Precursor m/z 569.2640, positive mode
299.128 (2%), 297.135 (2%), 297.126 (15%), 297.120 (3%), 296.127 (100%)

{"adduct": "[2M+Na]+", "neutral_mass": "273.1365", "formula": "C16H19NO3", "rdbe": "8", "instrument": "Bruker timsTOF Pro 2", "collision_energy": "20/40 eV combined", "ccs": "232.5"}
